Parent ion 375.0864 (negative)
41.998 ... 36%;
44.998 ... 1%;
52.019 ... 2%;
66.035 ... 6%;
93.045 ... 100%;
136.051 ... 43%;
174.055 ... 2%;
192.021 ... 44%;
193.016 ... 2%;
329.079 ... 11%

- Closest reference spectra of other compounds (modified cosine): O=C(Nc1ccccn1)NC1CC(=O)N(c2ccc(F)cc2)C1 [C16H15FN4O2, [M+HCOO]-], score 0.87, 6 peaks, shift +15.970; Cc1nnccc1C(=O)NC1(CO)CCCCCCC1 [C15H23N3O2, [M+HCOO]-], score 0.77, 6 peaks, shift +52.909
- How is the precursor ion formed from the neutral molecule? [M+HCOO]-
- Candidate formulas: C11H20F2N2O3S2 (-0.4 ppm), C16H15ClN4O2 (-0.5 ppm), C10H16F2N2O8 (+2.2 ppm), C14H19FN2O2S2 (+3.0 ppm); 40 CHNOPSFCl formulas within 5 ppm
- Top-ranked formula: C16H15ClN4O2
- Fragment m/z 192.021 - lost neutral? C7H9N3O3
- Unsaturation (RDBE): 11
- Which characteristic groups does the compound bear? lactam, urea, benzene ring, pyridine, aryl chloride
- Structure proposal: O=C(Nc1cccnc1)NC1CC(=O)N(c2ccc(Cl)cc2)C1
- Which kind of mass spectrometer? Orbitrap ID-X, MSn scans merged into one pseudo-MS2
- Collision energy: merged NCE 15/20/40/60
